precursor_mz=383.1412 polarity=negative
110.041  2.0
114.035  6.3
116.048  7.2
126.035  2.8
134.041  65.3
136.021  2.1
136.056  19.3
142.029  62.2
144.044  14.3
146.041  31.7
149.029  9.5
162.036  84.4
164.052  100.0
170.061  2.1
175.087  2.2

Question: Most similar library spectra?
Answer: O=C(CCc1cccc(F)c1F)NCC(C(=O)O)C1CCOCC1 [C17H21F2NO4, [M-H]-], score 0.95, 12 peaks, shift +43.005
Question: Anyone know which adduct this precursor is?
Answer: [M-H]-
Question: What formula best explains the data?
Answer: C21H21FN2O4
Question: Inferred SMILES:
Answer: CN(Cc1ccc(C(=O)O)cc1)C(=O)CCN1C(=O)CCc2cc(F)ccc21
Question: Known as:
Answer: 4-{[3-(6-fluoro-2-oxo-1,2,3,4-tetrahydroquinolin-1-yl)-N-methylpropanamido]methyl}benzoic acid
Question: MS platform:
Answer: Bruker timsTOF Pro 2
Question: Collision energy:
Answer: 60 eV
Question: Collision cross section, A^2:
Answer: 198.1
